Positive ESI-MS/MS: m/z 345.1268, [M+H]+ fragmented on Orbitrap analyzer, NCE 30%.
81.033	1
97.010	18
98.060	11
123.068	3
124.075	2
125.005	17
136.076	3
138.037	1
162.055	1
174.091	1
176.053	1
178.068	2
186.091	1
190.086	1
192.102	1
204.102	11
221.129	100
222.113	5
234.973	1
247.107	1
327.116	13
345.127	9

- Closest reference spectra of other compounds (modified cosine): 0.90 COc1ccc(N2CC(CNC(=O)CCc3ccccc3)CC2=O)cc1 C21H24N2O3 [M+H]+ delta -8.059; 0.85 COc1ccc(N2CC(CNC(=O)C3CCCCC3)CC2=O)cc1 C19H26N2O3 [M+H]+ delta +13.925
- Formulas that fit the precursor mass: C18H20N2O3S (+0.2 ppm), C26H16O (-1.7 ppm), C11H26ClN4O2PS (-2.1 ppm), C11H14F6N6 (+3.2 ppm); 41 CHNOPSFCl formulas within 5 ppm
- Deduce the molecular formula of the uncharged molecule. C18H20N2O3S
- Can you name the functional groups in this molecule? amide; lactam; methoxy; benzene ring; thiophene
- Identify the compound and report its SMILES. C1(CNC(=O)Cc2cccs2)CC(=O)N(c2ccc(OC)cc2)C1
